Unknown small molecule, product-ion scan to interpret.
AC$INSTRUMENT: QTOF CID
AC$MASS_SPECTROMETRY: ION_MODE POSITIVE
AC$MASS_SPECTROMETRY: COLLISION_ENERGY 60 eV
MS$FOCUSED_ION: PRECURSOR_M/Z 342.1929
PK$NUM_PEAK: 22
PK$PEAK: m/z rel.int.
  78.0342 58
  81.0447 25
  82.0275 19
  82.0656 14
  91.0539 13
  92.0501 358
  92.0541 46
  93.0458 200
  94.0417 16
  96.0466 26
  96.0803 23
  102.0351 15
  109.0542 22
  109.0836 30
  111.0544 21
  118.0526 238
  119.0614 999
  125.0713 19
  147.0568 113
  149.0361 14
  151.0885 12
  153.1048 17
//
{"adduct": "[M+H]+", "precursor_ion": "C18H24N5O2+", "formula": "C18H23N5O2", "rdbe": "10", "smiles": "CCc1nnc(C2CCCN(C(=O)c3cnc(C4CC4)nc3)C2C)o1"}
